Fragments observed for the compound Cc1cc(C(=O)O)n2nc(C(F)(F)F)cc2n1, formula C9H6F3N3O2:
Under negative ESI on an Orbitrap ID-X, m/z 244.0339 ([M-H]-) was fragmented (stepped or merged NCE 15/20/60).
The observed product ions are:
200.0438:999 65.0141:118 132.0253:70 174.0282:67 131.0487:61 104.0378:31 112.0191:24
